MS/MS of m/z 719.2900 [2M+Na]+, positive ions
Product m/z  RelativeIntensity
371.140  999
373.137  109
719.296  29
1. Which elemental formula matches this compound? C18H24N2O3S
2. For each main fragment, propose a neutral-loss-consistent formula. 371.140 C18H24N2NaO3S+
3. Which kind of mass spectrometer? Bruker timsTOF Pro 2
4. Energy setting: 20 eV
5. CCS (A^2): 272.6
